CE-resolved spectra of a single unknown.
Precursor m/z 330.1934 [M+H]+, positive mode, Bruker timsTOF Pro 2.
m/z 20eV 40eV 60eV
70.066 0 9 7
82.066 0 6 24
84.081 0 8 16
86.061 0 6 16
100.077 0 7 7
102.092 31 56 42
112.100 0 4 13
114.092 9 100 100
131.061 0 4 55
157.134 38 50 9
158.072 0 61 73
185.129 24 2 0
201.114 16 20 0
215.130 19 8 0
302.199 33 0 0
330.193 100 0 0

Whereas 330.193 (C17H24N5O2+) is the most intense fragment under gentle conditions, 114.092 (C6H12NO+) prevails under harsh ones.
{"fragments": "302.199 C16H24N5O+; 215.130 C12H15N4+; 201.114 C11H13N4+; 185.129 C9H17N2O2+; 158.072 C9H8N3+; 157.134 C8H17N2O+; 114.092 C6H12NO+; 112.100 C6H12N2+", "formula": "C17H23N5O2", "smiles": "COCCN1CCCN(Cc2ncnn2-c2ccccc2)CC1=O"}
